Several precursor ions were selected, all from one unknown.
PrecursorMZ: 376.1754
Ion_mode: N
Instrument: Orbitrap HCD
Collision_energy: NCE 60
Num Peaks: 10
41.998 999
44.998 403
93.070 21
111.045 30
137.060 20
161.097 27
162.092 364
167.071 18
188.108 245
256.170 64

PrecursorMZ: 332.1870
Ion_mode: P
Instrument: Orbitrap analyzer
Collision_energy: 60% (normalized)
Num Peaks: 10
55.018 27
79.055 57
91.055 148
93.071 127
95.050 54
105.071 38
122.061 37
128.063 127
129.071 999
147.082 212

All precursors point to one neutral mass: 331.1772 from 376.1754 as [M+HCOO]-; 331.1797 from 332.1870 as [M+H]+.
Formula	C19H25NO4
Fragments	from the [M+H]+ precursor, 147.082 C10H11O+; 129.071 C10H9+; 128.063 C10H8+; 93.071 C7H9+; 91.055 C7H7+
Smiles	CC(C)c1ccccc1C(=O)NC1CCOC2(C1)CC(C(=O)O)C2
Name	8-[2-(propan-2-yl)benzamido]-5-oxaspiro[3.5]nonane-2-carboxylic acid
